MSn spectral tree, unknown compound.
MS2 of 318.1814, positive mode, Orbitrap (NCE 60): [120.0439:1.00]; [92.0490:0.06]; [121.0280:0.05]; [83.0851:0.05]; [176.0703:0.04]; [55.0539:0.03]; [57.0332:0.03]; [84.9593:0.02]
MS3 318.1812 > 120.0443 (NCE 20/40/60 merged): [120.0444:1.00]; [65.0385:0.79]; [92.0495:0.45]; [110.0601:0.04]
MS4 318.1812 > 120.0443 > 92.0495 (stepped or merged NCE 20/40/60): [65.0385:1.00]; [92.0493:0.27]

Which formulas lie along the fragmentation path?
C17H24N3O3+ -(C10H18N2O2)-> C7H6NO+ -(CO)-> C6H6N+
Q: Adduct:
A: [M+H]+
Q: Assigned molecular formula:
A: C17H23N3O3
Q: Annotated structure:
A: CCC(=O)Nc1ccc(C(=O)NNC(=O)C2CCCCC2)cc1
